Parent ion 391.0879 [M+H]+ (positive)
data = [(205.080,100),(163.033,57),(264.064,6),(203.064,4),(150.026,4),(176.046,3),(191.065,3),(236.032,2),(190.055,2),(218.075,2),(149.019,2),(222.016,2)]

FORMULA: C15H17F3N4OS2
RDBE: 8
SMILES: CC1CCc2c(sc3nc(SCC(=O)NCC(F)(F)F)nc(N)c23)C1
INSTRUMENT: Bruker timsTOF Pro 2
COLLISION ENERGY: 60 eV
CCS: 188.7
